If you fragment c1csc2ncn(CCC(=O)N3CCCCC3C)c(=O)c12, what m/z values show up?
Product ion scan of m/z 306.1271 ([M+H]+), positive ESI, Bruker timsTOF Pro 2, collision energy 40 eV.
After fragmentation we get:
- abundant [> 30 %]: 154.123 [C9H16NO+] 153.013 [C6H5N2OS+]
- less abundant [5–30 %]: 207.023 [C9H7N2O2S+] 126.092 [C7H12NO+] 100.113 [C6H14N+] 98.097 [C6H12N+]
- low abundance [≤ 5 %]: 84.045 [C4H6NO+] 83.087 [C6H11+]
